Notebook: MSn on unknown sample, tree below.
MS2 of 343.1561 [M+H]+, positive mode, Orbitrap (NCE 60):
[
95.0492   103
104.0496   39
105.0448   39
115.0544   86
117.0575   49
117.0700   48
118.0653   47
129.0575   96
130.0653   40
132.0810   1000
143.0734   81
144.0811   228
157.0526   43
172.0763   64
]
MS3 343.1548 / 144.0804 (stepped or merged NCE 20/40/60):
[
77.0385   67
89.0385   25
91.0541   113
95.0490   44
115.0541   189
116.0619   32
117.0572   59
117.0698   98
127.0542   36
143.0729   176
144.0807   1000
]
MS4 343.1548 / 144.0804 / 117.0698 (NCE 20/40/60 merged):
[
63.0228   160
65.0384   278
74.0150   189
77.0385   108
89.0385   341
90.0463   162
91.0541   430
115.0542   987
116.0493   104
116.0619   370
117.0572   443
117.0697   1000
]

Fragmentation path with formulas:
C21H19N4O+, minus C11H9N3O gives C10H10N+, minus CHN gives C9H9+
1. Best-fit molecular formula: C21H18N4O
2. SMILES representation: CCc1c(C(=O)Nc2ccc3ccccc3c2)nnn1-c1ccccc1
